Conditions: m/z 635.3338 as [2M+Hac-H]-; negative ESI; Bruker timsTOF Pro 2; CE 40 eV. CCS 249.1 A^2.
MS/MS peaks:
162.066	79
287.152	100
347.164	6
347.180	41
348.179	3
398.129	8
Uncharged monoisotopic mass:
288.1586
What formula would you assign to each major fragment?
287.152 C15H19N4O2-; 162.066 C8H8N3O-
Give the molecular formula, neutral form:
C15H20N4O2
Unsaturation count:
8
What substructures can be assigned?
urea; furan; pyrazole
Output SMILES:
CCC1(NC(=O)Nc2cc(-c3ccco3)nn2C)CCC1
